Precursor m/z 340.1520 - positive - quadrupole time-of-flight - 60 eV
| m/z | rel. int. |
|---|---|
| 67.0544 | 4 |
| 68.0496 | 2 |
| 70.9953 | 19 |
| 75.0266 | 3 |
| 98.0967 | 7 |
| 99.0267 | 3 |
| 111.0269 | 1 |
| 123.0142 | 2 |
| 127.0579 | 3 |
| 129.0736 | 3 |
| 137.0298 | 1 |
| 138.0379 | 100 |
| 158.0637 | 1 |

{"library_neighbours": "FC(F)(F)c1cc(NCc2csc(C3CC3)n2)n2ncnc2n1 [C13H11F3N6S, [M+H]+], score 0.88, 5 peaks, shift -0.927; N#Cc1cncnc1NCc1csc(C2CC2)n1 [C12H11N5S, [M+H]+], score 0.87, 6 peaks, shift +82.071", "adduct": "[M+H]+", "neutral_mass": "339.1439", "formula": "C16H25N3OS2", "fragments": "138.0379 C7H8NS+, 98.0967 C6H12N+, 70.9953 C3H3S+", "smiles": "CCSC1CCC(N(C)C(=O)NCc2csc(C3CC3)n2)C1"}
